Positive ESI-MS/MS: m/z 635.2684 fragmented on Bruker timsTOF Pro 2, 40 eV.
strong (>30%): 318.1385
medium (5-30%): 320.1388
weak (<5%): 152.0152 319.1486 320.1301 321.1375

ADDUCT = [2M+H]+
FORMULA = C15H19N5OS
FRAGMENTS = 318.1385 C15H20N5OS+
SMILES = CC(C)c1nnc2n1CCN(C(=O)c1csc(C3CC3)n1)C2
